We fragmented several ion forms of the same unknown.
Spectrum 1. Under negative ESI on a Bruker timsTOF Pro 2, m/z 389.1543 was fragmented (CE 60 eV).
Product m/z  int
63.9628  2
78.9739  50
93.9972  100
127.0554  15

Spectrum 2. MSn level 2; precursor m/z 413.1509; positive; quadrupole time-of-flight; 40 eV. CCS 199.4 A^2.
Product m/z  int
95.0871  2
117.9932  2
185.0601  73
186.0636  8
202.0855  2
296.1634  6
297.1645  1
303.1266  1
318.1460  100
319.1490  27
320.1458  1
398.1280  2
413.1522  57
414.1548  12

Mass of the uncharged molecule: 390.1616 from 389.1543 as [M-H]-; 390.1617 from 413.1509 as [M+Na]+.
Q: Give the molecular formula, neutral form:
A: C20H26N2O4S
Q: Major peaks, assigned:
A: from the [M-H]- precursor, 127.0554 C10H7-, 93.9972 CH4NO2S-, 78.9739 HNO2S-
Q: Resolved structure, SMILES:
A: COc1cc2ccccc2cc1C(=O)NCC1(NS(C)(=O)=O)CCCCC1
Q: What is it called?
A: N-[(1-methanesulfonamidocyclohexyl)methyl]-3-methoxynaphthalene-2-carboxamide
